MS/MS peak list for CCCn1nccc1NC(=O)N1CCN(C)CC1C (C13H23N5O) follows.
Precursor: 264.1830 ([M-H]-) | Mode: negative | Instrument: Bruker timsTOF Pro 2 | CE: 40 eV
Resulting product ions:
82.041;100.0(C3H4N3-)  107.013;3.9(C4HN3O-)  108.021;6.3(C4H2N3O-)  121.027;3.1(C5H3N3O-)  124.087;16.2(C6H10N3-)  150.066;3.4(C7H8N3O-)  264.183;2.2(C13H22N5O-)
